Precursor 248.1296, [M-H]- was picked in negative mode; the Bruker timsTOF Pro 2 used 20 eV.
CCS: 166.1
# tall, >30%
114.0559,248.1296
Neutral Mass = 249.1365
Formula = C14H19NO3
Fragments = 114.0559 C5H8NO2-
Name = (2R)-1-[2-(4-methoxyphenyl)ethyl]pyrrolidine-2-carboxylic acid
Smiles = COc1ccc(CCN2CCCC2C(=O)O)cc1
